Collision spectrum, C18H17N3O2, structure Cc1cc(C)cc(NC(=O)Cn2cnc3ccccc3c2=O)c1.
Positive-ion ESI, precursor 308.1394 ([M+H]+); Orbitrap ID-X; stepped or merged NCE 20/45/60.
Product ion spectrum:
m/z | rel_int
91.054 | 2.6
105.070 | 3.3
107.086 | 9.1
117.070 | 3.1
119.073 | 4.2
119.086 | 3.0
129.045 | 3.2
134.097 | 30.2
147.055 | 60.2
147.068 | 7.6
159.055 | 6.3
162.091 | 6.3
187.050 | 4.7
308.139 | 100.0
